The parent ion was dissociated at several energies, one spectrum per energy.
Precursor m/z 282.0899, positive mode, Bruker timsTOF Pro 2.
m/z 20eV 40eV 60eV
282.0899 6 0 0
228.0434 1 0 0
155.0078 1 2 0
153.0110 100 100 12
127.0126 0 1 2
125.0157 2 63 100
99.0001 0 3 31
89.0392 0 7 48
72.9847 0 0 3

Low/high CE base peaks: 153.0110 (C8H6ClO+) / 125.0157 (C7H6Cl+).
- Adduct: [M+H]+
- So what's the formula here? C14H16ClNO3
- Which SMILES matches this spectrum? Cc1cccc(C(=O)N(CC(=O)O)CC2CC2)c1Cl
